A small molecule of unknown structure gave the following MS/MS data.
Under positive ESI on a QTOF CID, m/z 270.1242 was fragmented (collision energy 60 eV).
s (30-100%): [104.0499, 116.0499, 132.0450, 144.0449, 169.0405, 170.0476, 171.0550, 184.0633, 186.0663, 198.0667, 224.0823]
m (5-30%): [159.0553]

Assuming [M+H]+, subtracting the adduct gives 270.1242 - 1.0073 = 269.1169 Da for the neutral.
Accurate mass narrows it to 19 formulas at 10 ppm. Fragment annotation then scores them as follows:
C15H15N3O2 +1.8 ppm, 100%
C7H19N5O4S +4.3 ppm, 78%
C10H16ClN7 +5.0 ppm, 88%
C8H12FN9O +7.6 ppm, 100%
Parsimony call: C15H15N3O2 (+1.8 ppm, RDBE 10) beats C8H12FN9O, which covers the fragments equally but needs more heteroatom kinds.
Consistent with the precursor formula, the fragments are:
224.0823 C13H10N3O+, loss of C2H6O
198.0667 C11H8N3O+, loss of C4H8O
186.0663 C10H8N3O+, loss of C5H8O
171.0550 C10H7N2O+, loss of C5H9NO
170.0476 C10H6N2O+, loss of C5H10NO
169.0405 C10H5N2O+, loss of C5H11NO
Explained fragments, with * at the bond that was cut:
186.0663 *N(*)c1ncnc2c1oc1ccccc12
171.0550 *c1ncnc2c1oc1ccccc12
170.0476 *c1ncnc2c1oc1ccccc12
169.0405 *c1ncnc2c1oc1ccccc12
Correct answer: OC1CCCN(c2ncnc3c2oc2ccccc23)C1 with formula C15H15N3O2
